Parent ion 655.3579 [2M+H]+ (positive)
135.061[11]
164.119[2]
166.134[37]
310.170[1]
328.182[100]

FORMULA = C19H22FN3O
FRAGMENTS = 328.182 C19H23FN3O+, 166.134 C9H16N3+, 135.061 C9H8F+
NAME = 1-(5-fluoro-2,3-dihydro-1H-indene-1-carbonyl)-4-(3-methyl-1H-pyrazol-5-yl)piperidine
SMILES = Cc1cc(C2CCN(C(=O)C3CCc4cc(F)ccc43)CC2)[nH]n1
INSTRUMENT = Bruker timsTOF Pro 2
COLLISION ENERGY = stepped 20/40/60 eV
CCS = 242.5
